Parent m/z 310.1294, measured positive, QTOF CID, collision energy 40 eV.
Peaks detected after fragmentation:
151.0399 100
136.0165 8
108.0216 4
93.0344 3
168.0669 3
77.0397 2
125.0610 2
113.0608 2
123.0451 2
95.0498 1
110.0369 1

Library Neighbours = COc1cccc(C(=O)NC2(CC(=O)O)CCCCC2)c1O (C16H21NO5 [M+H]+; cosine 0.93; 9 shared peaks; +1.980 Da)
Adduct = [M+H]+
Candidate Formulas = C15H19NO6 (+2.9 ppm), C9H20N5O5P (+6.2 ppm), C15H20ClN3O2 (-7.4 ppm), C8H19F4N5OS (-8.2 ppm); 28 CHNOPSFCl formulas within 10 ppm
Formula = C15H19NO6
Fragments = 151.0399 C8H7O3+; 108.0216 C6H4O2+; 93.0344 C6H5O+
Name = 2-[4-(2-hydroxy-3-methoxybenzamido)oxan-4-yl]acetic acid
Smiles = COc1cccc(C(=O)NC2(CC(=O)O)CCOCC2)c1O
